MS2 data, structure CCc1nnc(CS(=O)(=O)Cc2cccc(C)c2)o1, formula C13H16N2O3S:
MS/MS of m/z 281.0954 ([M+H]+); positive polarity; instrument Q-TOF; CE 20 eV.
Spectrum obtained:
peaks = [(105.0702, 999, "C8H9+"), (119.0858, 37), (144.0798, 20), (215.1184, 114), (216.1267, 294), (217.1340, 564)]
